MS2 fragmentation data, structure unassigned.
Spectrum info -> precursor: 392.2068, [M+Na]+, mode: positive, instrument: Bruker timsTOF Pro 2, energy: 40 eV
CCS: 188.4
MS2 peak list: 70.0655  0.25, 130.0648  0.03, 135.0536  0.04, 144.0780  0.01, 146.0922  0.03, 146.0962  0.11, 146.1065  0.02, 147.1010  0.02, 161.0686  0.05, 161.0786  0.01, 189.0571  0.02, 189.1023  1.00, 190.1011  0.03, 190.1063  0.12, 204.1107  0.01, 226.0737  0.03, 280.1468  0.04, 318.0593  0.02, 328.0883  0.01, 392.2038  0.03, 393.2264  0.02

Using [M+Na]+, the arithmetic 392.2068 - 22.9892 gives 369.2176 Da for M.
Formula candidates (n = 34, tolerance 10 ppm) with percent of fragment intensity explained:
C20H27N5O2 +3.0 ppm, 96%
C15H25F2N9 -6.8 ppm, 96%
C18H26F3N5 +9.6 ppm, 96%
NOTE: C20H27N5O2 and C15H25F2N9 tie on coverage -> reporting C20H27N5O2 (+3.0 ppm, RDBE 10)
So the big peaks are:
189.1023 C11H13N2O+, loss of C9H14N3NaO
161.0686 C7H10N2NaO+, loss of C13H17N3O
146.0962 C10H12N+, loss of C10H15N4NaO2
135.0536 C5H8N2NaO+, loss of C15H19N3O
130.0648 C9H8N+, loss of C11H19N4NaO2
70.0655 C4H8N+, loss of C16H19N4NaO2; pyrrolinium (proline/pyrrolidine immonium)
Annotation: CC(C)c1nc(C2CCCN2C(=O)NC2CCN(c3ccccc3)C2)no1, C20H27N5O2
